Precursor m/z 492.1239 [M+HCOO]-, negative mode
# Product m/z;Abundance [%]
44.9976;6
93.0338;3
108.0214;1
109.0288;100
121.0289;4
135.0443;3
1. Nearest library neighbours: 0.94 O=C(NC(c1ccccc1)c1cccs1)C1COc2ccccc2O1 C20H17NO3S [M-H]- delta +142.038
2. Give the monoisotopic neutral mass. 447.1253
3. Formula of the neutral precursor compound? C24H21N3O4S
4. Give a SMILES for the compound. CCN1C(=O)c2cccnc2Sc2cc(CNC(=O)C3COc4ccccc4O3)ccc21
5. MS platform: Orbitrap ID-X
6. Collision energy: NCE 60
